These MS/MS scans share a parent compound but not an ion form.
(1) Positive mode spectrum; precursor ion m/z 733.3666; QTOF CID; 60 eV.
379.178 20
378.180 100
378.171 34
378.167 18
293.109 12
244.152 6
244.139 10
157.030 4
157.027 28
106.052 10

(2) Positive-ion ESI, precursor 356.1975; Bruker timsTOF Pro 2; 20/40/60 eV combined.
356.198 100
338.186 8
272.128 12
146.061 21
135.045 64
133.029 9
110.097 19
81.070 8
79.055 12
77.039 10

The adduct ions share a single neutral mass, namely 355.1887 from 733.3666 as [2M+Na]+; 355.1902 from 356.1975 as [M+H]+.
FORMULA	C20H25N3O3
FRAGMENTS	from the [2M+Na]+ precursor, 378.180 C20H25N3NaO3+; 157.030 C10H5O2+; 157.027 C8H6NaO2+
SMILES	CC(C)c1noc(C23CCCC2CN(Cc2ccccc2C(=O)O)C3)n1
